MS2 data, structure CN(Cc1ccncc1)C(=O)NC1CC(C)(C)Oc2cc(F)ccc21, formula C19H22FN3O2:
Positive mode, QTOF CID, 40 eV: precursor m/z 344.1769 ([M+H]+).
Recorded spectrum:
<mass>179.087 121.077 125.040 151.056 137.040 109.046 166.098 151.092 164.065 165.090 123.061 139.056</mass>
<intensity>100 51 17 12 12 11 6 6 6 3 3 2</intensity>
<label>"C11H12FO+" "C7H9N2+" "C7H6FO+" "C9H8FO+" "C8H6FO+" "C7H6F+" "" "C10H12F+" "" "" "C8H8F+" "C8H8FO+"</label>
